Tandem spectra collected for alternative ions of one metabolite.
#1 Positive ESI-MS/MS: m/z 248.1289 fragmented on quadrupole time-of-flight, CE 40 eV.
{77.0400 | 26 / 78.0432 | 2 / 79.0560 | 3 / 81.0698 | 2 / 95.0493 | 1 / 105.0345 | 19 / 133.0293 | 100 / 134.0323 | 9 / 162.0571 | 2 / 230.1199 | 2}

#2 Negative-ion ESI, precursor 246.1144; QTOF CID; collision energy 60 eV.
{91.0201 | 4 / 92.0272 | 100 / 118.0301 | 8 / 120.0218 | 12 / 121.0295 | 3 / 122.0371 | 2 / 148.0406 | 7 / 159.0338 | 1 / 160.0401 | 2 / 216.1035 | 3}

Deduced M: 247.1216 from 248.1289 as [M+H]+, 247.1217 from 246.1144 as [M-H]-.
Formula: C14H17NO3
Fragments: from the [M-H]- precursor, 148.0406 C8H6NO2-; 120.0218 C7H4O2-; 118.0301 C7H4NO-; 92.0272 C6H4O-; 91.0201 C6H3O-
Smiles: C=C1CCN(C(=O)c2ccc(O)c(CO)c2)CC1
